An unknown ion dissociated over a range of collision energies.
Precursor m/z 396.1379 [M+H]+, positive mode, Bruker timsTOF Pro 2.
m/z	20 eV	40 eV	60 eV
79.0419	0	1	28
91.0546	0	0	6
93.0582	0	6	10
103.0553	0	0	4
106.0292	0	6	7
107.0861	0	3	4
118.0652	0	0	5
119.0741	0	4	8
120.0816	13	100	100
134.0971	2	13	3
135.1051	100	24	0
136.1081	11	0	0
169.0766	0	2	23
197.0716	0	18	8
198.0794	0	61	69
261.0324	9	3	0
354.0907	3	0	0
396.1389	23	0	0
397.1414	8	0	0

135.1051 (C9H13N+) rules the low-energy spectrum, and 120.0816 (C8H10N+) rules the high-energy one.
- Product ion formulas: 198.0794 C12H10N2O+, 197.0716 C12H9N2O+, 169.0766 C11H9N2+, 135.1051 C9H13N+, 134.0971 C9H12N+, 120.0816 C8H10N+, 79.0419 C5H5N+
- Anyone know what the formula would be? C21H21N3O3S
- Molecule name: N-(4-{[4-(propan-2-yl)phenyl]sulfamoyl}phenyl)pyridine-4-carboxamide
- Compound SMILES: CC(C)c1ccc(NS(=O)(=O)c2ccc(NC(=O)c3ccncc3)cc2)cc1
